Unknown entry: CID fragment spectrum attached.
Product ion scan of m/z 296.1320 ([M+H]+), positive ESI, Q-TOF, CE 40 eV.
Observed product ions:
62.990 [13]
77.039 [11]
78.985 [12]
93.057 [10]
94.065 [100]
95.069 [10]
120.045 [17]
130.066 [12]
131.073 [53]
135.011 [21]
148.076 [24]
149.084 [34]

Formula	C15H21NO3S
Smiles	S(C)(=O)(=O)C(C)C(=O)N(c1ccccc1)C1CCCC1
